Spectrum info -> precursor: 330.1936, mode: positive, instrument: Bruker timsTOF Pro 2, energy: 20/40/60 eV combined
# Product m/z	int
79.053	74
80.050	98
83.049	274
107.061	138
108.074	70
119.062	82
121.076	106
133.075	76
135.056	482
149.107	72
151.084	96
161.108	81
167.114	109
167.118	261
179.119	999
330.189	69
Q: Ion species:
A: [M+H]+
Q: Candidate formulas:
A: C14H24FN5O3 (0.0 ppm), C17H23N5O2 (+3.5 ppm), C13H28FNO7 (+4.1 ppm); 24 CHNOPSFCl formulas within 10 ppm
Q: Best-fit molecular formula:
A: C17H23N5O2
Q: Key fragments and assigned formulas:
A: 179.119 C10H15N2O+; 135.056 C7H7N2O+; 83.049 C5H7O+
Q: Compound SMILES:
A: CCn1cc(C2OCCC2CNC(=O)c2cnc(C)nc2C)cn1
